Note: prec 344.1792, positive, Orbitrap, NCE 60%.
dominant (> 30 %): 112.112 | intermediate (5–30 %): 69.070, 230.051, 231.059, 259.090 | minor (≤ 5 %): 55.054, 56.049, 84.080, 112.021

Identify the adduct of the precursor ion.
[M+H]+
Exact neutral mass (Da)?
343.1718
So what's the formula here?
C19H25N3OS
Molecular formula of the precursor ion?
C19H26N3OS+
Is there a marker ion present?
84.080 = tetrahydropyridinium (piperidine type)
Putative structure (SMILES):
C(CN1CCCCC1)Sc1ccc(-c2ccc(OCC)cc2)nn1
